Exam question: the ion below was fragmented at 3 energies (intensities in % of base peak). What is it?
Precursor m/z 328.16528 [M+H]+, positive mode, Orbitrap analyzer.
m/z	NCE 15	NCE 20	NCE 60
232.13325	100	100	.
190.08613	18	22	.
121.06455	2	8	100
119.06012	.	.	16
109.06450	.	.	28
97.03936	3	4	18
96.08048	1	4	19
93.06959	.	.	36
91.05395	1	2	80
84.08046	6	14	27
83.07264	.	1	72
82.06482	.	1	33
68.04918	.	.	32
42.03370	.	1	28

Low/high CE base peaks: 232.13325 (C14H18NO2+) / 121.06455 (C8H9O+).
1. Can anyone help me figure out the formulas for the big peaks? 232.13325 C14H18NO2+; 190.08613 C11H12NO2+; 121.06455 C8H9O+; 119.06012 C7H7N2+; 109.06450 C7H9O+; 97.03936 C4H5N2O+; 96.08048 C6H10N+; 93.06959 C7H9+
2. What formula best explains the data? C18H21N3O3
3. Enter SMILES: Cc1ccccc1OCC(=O)N1CCC(Oc2cccnn2)CC1
